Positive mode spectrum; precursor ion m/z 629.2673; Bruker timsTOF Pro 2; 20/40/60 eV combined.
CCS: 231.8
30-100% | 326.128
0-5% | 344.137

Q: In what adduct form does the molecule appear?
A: [2M+Na]+
Q: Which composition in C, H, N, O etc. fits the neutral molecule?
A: C16H18FN3O2
